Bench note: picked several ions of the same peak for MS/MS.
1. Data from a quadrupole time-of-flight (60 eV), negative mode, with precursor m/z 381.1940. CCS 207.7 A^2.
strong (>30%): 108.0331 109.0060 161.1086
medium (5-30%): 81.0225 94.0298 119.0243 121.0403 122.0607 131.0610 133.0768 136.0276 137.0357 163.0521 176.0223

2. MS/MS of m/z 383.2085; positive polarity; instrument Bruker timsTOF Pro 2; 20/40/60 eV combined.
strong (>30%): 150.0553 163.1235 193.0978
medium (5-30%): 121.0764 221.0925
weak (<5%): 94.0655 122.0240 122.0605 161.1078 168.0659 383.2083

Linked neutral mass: 382.2013 from 381.1940 as [M-H]-; 382.2012 from 383.2085 as [M+H]+
{"formula": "C21H26N4O3", "fragments": "from the [M-H]- precursor, 161.1086 C10H13N2-; 136.0276 C6H4N2O2-; 109.0060 C4HN2O2-; 108.0331 C5H4N2O-; 94.0298 C5H4NO-", "smiles": "CC(NC(=O)c1coc(C2CCC2)n1)C(=O)Nc1cccc(N2CCCC2)c1"}
